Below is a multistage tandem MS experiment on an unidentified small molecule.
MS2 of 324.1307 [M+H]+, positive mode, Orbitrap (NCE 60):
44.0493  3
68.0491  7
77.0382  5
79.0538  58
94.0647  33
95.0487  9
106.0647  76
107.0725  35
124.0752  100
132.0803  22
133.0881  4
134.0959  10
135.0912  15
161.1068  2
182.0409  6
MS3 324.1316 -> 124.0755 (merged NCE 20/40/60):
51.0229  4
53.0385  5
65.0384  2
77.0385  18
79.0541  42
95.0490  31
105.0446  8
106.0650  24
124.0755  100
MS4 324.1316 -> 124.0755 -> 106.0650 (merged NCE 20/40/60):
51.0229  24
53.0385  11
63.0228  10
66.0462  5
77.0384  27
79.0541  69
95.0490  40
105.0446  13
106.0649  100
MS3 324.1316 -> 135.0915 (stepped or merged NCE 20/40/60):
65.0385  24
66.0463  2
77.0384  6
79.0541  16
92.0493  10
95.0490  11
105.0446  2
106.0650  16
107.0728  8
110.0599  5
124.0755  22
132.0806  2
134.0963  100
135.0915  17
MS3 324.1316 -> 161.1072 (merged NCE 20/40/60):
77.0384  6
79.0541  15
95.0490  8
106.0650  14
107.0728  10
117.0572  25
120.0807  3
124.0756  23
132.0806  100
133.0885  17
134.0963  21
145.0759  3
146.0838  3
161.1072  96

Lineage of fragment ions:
C16H17F3N3O+ -(C8H6F3NO)-> C8H11N2+
C16H17F3N3O+ -(C6H4F3NO)-> C10H13N2+
1. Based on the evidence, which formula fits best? C16H16F3N3O
2. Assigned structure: Cc1cccc(CN2CC(Oc3ccnc(C(F)(F)F)c3)C2)n1
